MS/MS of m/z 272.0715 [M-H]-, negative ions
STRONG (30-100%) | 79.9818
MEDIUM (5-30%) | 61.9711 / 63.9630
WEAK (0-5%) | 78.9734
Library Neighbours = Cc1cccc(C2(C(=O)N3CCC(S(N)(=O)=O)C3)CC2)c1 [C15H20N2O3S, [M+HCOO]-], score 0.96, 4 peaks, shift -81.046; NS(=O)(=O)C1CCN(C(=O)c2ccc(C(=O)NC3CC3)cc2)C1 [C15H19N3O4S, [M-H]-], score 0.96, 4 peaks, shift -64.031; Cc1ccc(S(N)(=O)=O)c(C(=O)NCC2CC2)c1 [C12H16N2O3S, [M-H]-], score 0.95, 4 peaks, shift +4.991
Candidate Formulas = C9H13FN5O2P (-1.1 ppm), C10H15N3O4S (+1.6 ppm), C7H14ClF2N5O2 (-6.0 ppm), C8H18ClFN3O2P (-7.8 ppm); 37 CHNOPSFCl formulas within 10 ppm
Formula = C10H15N3O4S
Precursor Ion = C10H14N3O4S-
Fragments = 79.9818 H2NO2S-; 63.9630 O2S-; 61.9711 NOS-
Smiles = COc1ncccc1C(=O)NCC(C)S(N)(=O)=O
Instrument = Bruker timsTOF Pro 2
Collision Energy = 40 eV
Ccs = 160.6
